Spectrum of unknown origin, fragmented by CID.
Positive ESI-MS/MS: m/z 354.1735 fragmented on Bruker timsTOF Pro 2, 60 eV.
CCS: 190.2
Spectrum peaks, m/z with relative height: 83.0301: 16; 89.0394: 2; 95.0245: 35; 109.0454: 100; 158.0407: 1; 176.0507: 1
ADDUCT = [M+H]+
FORMULA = C19H20FN5O
SMILES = O=C(Nc1ccnn1Cc1ccc(F)cc1)c1ccn(C2CCCC2)n1
